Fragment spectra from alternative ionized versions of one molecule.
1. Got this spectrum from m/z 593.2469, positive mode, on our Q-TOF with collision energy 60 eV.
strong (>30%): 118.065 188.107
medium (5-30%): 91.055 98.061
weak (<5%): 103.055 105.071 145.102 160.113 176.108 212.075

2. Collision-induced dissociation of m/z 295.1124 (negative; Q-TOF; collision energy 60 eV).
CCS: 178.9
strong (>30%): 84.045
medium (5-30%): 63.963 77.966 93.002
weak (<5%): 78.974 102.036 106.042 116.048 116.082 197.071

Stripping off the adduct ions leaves 296.1198 from 593.2469 as [2M+H]+, 296.1197 from 295.1124 as [M-H]-.
formula	C14H20N2O3S
fragments	from the [M-H]- precursor, 93.002 C2H5O2S-; 84.045 C4H6NO-; 77.966 NO2S-; 63.963 O2S-
smiles	CCS(=O)(=O)NCc1ccc(CN2CCCC2=O)cc1
